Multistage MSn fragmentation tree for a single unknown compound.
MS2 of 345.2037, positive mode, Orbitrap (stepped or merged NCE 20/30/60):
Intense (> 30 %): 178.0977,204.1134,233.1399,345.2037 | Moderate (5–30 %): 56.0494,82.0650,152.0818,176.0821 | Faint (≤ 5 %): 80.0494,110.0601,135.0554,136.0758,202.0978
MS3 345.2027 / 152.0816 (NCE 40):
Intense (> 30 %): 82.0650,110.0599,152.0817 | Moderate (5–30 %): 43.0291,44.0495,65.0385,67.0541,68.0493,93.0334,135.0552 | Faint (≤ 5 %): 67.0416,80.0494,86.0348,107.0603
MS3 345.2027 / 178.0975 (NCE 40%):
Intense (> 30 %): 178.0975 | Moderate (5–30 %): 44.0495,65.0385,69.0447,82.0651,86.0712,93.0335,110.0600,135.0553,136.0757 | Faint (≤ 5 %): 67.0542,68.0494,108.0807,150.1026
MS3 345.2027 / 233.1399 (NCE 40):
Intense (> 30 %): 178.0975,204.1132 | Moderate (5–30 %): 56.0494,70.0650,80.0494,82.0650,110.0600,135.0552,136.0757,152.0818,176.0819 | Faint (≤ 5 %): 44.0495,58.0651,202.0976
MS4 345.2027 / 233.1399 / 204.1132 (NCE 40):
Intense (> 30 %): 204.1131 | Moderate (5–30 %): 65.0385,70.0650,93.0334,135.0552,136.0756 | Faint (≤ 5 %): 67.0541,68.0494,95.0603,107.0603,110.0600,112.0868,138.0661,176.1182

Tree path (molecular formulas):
C17H25N6O2+, minus C10H15N3O gives C7H10N3O+
C17H25N6O2+, minus C8H13N3O gives C9H12N3O+
C17H25N6O2+, minus C5H8N2O gives C12H17N4O+, minus CH3N gives C11H14N3O+
Adduct: [M+H]+
Formula: C17H24N6O2
Smiles: CC(C)c1noc(CN2CCN(c3nc(C4CC4)cc(=O)[nH]3)CC2)n1
